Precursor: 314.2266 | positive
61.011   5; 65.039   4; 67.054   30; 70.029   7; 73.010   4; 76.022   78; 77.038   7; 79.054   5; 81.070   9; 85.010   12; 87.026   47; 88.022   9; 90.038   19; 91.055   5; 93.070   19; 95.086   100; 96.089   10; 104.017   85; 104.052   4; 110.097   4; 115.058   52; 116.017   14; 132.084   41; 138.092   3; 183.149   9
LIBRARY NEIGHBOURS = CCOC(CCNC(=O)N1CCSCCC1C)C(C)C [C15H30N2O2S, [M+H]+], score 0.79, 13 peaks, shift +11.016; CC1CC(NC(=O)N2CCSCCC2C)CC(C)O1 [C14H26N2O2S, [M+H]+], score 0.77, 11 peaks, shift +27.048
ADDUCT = [M+H]+
NEUTRAL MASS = 313.2188
FORMULA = C16H31N3OS
FRAGMENTS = 132.084 C6H14NS+, 115.058 C6H11S+, 104.017 C3H6NOS+, 95.086 C7H11+, 93.070 C7H9+, 87.026 C4H7S+, 76.022 C2H6NS+, 67.054 C5H7+
SMILES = CC1CCSCCN1C(=O)NC1CCC(CN(C)C)CC1
NAME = N-{4-[(dimethylamino)methyl]cyclohexyl}-5-methyl-1,4-thiazepane-4-carboxamide
INSTRUMENT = Bruker timsTOF Pro 2
COLLISION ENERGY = 60 eV
CCS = 190.0
